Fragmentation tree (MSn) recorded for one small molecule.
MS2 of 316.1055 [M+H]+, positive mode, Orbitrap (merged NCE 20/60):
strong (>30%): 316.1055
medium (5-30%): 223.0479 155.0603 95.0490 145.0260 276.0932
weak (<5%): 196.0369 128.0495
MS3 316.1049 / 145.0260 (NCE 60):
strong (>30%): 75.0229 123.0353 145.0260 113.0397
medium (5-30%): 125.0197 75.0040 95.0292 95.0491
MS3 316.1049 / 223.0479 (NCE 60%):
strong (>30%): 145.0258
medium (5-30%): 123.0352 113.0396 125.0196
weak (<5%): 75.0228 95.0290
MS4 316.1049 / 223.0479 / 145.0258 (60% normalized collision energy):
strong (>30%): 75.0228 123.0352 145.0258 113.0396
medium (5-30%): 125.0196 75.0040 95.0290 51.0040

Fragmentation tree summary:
C17H13F3N3+, minus C10H9N3 gives C7H4F3+
C17H13F3N3+, minus C6H7N gives C11H6F3N2+, minus C4H2N2 gives C7H4F3+
formula	C17H12F3N3
name	N-(6-phenyl-3-pyridazinyl)-N-[3-(trifluoromethyl)phenyl]amine
smiles	FC(F)(F)c1cccc(Nc2ccc(-c3ccccc3)nn2)c1
